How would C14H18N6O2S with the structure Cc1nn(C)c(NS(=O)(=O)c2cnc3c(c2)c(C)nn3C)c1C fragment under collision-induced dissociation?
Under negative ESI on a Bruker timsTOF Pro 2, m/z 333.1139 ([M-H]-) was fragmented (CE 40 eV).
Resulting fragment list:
strong:
124.0877 / 146.0721 / 210.0341 / 333.1133
medium:
253.1199 / 254.1281
weak:
109.0646 / 145.0647 / 147.0439 / 162.0673 / 269.1512
Ion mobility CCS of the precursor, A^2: 176.7
